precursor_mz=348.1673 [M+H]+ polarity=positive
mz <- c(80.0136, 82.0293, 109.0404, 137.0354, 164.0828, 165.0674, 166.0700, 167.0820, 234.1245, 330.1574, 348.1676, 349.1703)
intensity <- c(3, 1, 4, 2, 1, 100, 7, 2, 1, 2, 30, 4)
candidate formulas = C16H21N5O4 (+1.9 ppm), C13H25ClF3N3O2 (+3.7 ppm), C14H20F3N5O2 (+9.0 ppm); 47 CHNOPSFCl formulas within 10 ppm
formula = C16H21N5O4
precursor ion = C16H22N5O4+
fragments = 165.0674 C8H9N2O2+, 109.0404 C5H5N2O+, 80.0136 C4H2NO+
smiles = Cc1c(C(=O)NC2COCC2Oc2cnn(C)c2)nn2c1OCCC2
instrument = Bruker timsTOF Pro 2
collision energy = stepped 20/40/60 eV
ccs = 180.3
